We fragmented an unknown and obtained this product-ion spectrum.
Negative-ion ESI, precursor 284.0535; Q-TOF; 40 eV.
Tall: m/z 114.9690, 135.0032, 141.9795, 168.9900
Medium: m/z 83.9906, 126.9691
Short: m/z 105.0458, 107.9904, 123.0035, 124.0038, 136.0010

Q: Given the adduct [M-H]-, what is the neutral mass? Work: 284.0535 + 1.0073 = 285.0608 Da.
10 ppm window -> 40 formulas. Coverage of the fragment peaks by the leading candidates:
C11H15N3O2S2 +0.7 ppm, 100%
C8H11ClF3N5O +1.2 ppm, 78%
C7H11F3N5O2P +1.9 ppm, 78%
C9H20NO3PS2 -5.1 ppm, 76%
C9H14F3N3S2 +9.3 ppm, 88%
Best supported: C11H15N3O2S2, mass error +0.7 ppm, RDBE 6.
Given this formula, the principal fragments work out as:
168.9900 C6H5N2S2-, loss of C5H9NO2
141.9795 C5H4NS2-, loss of C6H10N2O2
Final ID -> Cc1cc2sc(NC(=O)NC(C)(C)CO)nc2s1 | C11H15N3O2S2
